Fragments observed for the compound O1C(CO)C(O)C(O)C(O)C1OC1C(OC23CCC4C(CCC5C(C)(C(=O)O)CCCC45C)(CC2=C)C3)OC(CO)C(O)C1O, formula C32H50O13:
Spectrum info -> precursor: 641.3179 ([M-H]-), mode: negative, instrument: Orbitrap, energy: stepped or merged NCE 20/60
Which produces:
- big peaks, > 30 %: 641.3153 [C32H49O13-]
- mid-size peaks, 5–30 %: 479.2633 [C26H39O8-] 317.2107 [C20H29O3-] 101.0241 [C4H5O3-] 85.0291 [C4H5O2-] 71.0135 [C3H3O2-] 59.0134 [C2H3O2-]
- small peaks, ≤ 5 %: 113.0242 [C5H5O3-] 89.0240 [C3H5O3-] 83.0135 [C4H3O2-] 73.0291 [C3H5O2-]
